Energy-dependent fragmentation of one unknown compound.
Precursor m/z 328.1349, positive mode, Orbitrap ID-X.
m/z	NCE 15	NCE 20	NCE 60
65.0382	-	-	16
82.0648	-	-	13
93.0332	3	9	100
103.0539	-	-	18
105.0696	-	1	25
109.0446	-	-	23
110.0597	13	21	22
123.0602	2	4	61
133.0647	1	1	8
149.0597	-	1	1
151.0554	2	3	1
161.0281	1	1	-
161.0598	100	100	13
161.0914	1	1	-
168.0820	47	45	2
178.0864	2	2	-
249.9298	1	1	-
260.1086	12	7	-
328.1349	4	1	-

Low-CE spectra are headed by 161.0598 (C10H9O2+); high-CE spectra are headed by 93.0332 (C6H5O+).
What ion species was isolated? [M+H]+. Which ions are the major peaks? 260.1086 C15H15FNO2+; 168.0820 C9H11FNO+; 161.0598 C10H9O2+; 123.0602 C8H8F+; 110.0597 C6H8NO+; 109.0446 C7H6F+; 105.0696 C8H9+; 103.0539 C8H7+. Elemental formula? C19H18FNO3. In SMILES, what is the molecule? O=C(CCc1ccccc1F)NCC(c1ccco1)c1ccco1.
